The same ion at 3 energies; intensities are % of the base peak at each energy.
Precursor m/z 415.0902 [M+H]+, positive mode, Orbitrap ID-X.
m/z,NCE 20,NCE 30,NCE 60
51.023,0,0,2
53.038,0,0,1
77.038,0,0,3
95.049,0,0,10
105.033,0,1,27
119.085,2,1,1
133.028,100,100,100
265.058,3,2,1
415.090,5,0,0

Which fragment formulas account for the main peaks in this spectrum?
133.028 C8H5O2+, 105.033 C7H5O+
What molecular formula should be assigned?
C21H13F3N2O4
Resolved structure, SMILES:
O=C1OC(OC(=O)c2cccnc2Nc2cccc(C(F)(F)F)c2)c2ccccc21
Identified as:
Talniflumate
